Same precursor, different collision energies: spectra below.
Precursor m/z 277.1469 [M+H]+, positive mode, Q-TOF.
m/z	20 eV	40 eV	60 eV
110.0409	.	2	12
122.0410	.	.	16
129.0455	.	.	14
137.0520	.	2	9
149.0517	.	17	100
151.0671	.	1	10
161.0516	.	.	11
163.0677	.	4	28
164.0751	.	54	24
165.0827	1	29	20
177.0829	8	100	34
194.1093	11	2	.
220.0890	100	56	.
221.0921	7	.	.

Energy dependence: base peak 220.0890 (C11H11FN3O+) at low CE -> 149.0517 (C8H6FN2+) at high CE.
Question: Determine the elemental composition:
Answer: C14H17FN4O
Question: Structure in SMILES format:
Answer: c12nc(CCNC(=O)NC3CC3)n(C)c1cccc2F
